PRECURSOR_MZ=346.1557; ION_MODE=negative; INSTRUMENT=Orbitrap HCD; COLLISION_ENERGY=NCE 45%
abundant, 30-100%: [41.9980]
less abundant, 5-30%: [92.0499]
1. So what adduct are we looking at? [M-H]-
2. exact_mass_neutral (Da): 347.1634
3. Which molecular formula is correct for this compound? C21H21N3O2
4. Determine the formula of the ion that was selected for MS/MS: C21H20N3O2-
5. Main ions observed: 41.9980 CNO-
6. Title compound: 6-methyl-N-{3-[(naphthalen-1-ylcarbonyl)amino]propyl}pyridine-3-carboxamide
7. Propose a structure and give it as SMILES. Cc1ccc(C(=O)NCCCNC(=O)c2cccc3ccccc23)cn1
